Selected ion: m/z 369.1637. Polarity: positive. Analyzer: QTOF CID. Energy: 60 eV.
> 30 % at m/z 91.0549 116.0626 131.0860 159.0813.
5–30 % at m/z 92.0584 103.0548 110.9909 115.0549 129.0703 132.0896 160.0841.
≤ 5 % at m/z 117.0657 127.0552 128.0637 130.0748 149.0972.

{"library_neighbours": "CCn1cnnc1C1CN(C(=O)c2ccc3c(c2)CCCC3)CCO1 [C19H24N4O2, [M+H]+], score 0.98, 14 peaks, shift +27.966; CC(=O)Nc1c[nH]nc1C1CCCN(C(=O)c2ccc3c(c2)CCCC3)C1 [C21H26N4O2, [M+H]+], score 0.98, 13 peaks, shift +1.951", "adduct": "[M+H]+", "neutral_mass": "368.1558", "formula": "C21H24N2O2S", "fragments": "159.0813 C11H11O+, 131.0860 C10H11+, 91.0549 C7H7+", "diagnostic_ions": "91.0549 = benzyl/tropylium", "groups": "amide, benzene ring, thiophene", "smiles": "O=C(c1ccc2c(c1)CCCC2)N1CCCN(C(=O)c2cccs2)CC1"}
